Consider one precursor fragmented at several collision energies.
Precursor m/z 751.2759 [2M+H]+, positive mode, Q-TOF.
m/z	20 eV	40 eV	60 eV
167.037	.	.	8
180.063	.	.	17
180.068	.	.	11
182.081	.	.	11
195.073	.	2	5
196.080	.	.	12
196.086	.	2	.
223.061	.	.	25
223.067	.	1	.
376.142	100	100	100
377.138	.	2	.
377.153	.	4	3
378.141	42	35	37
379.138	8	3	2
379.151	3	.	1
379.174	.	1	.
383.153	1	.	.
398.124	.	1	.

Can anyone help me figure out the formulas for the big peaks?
376.142 C19H23ClN3O3+; 182.081 C9H12NO3+
Predicted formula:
C19H22ClN3O3
What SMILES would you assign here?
CN1CCCN(C(=O)c2coc(C3CCOCC3)n2)c2cc(Cl)ccc21
